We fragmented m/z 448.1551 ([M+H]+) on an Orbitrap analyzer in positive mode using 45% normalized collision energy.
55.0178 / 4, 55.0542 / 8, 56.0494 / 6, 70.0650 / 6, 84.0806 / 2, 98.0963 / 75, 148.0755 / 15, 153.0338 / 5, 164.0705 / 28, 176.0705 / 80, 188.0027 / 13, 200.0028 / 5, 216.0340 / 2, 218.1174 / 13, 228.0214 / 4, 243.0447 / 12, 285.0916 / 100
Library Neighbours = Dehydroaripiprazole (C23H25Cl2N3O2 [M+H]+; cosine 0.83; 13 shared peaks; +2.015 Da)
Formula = C23H27Cl2N3O2
Precursor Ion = C23H28Cl2N3O2+
Groups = lactam, tertiary amine, aniline nitrogen, benzene ring, piperazine, aryl chloride
Name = Aripiprazole
Smiles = O=C1CCc2ccc(OCCCCN3CCN(c4cccc(Cl)c4Cl)CC3)cc2N1
